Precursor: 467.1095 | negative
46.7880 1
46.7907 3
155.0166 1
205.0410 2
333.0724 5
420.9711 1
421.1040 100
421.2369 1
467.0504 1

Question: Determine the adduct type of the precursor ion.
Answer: [M+HCOO]-
Question: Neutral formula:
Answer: C20H20F2N2O4S
Question: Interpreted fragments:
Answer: 421.1040 C20H19F2N2O4S-, 333.0724 C13H15F2N2O4S-
Question: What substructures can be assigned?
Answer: imide; sulfone; urea; benzene ring; aryl fluoride
Question: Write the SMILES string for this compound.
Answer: Cc1ccc(S(=O)(=O)CCCN2C(=O)NC(C)(c3ccc(F)cc3F)C2=O)cc1
Question: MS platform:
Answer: Orbitrap ID-X
Question: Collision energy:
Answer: 15% (normalized)
